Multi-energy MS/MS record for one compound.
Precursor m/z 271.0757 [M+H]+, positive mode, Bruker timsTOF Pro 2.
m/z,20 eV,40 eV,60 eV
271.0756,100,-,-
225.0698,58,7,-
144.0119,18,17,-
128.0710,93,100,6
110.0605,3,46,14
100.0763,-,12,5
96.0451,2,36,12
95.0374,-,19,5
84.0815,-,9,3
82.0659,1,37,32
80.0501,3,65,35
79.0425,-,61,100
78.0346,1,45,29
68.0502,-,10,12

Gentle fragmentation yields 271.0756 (C11H15N2O4S+) as the main ion, while stronger fragmentation makes 79.0425 (C5H5N+) the main ion.
Question: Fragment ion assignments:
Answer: 225.0698 C10H13N2O2S+, 144.0119 C5H6NO2S+, 128.0710 C6H10NO2+, 110.0605 C6H8NO+, 100.0763 C5H10NO+, 96.0451 C5H6NO+, 95.0374 C5H5NO+, 82.0659 C5H8N+
Question: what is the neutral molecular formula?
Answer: C11H14N2O4S
Question: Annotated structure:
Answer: O=C(O)C1CCCN(S(=O)(=O)c2cccnc2)C1
